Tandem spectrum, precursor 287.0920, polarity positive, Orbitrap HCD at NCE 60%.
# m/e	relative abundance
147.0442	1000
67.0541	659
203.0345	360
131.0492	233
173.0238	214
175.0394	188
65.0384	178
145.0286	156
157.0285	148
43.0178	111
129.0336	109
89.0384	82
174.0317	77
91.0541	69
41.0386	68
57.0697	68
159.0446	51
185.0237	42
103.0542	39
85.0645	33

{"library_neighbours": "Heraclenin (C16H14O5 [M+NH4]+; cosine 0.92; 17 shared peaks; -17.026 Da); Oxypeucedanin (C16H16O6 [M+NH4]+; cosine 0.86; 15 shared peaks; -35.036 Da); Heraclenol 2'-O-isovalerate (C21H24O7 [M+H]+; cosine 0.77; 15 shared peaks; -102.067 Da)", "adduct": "[M+H-H2O]+", "formula": "C16H16O6", "precursor_ion": "C16H15O5+", "class": "Coumarins and derivatives / Furanocoumarins", "np_class": "Shikimates and Phenylpropanoids > Coumarins", "groups": "alcohol, benzene ring, furan", "smiles": "CC(C)(O)C(O)COc1c2occc2cc2ccc(=O)oc12", "name": "Heraclenol", "reported_from": "Skimmia laureola, Rhadinothamnus rudis, Metrodorea flavida, among others"}
